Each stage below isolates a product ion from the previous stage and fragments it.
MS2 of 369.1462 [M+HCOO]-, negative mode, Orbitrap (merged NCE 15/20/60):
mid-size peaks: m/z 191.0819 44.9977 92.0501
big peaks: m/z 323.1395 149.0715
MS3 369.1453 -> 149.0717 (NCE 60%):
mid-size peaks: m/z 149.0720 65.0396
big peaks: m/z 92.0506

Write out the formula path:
C20H21N2O5- -(C12H12O4)-> C8H9N2O-
Formula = C19H20N2O3
Smiles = CNC(=O)c1cccc(NC(=O)CC2OCCc3ccccc32)c1
